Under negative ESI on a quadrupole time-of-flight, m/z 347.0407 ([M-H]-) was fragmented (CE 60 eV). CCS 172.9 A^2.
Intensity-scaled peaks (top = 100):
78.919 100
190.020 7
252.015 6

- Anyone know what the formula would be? C16H17BrN2O2
- Structure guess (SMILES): CC(Cc1ccccc1Br)NC(=O)c1conc1C1CC1
- Name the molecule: N-[1-(2-bromophenyl)propan-2-yl]-3-cyclopropyl-1,2-oxazole-4-carboxamide
